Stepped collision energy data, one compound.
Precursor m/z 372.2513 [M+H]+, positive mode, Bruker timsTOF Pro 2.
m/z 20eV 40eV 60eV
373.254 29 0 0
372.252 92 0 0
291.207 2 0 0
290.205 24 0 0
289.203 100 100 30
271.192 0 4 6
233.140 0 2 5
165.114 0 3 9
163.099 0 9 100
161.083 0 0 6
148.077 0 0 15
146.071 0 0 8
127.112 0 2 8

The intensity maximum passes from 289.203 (C16H25N4O+) at low energy to 163.099 (C8H11N4+) at high energy.
1. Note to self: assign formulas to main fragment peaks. 289.203 C16H25N4O+, 163.099 C8H11N4+
2. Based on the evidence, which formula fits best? C19H29N7O
3. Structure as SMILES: CC(C)C1OCCCC1Nc1ccnc(N2CCCC2c2nncn2C)n1
4. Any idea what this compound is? 2-[2-(4-methyl-4H-1,2,4-triazol-3-yl)pyrrolidin-1-yl]-N-[2-(propan-2-yl)oxan-3-yl]pyrimidin-4-amine
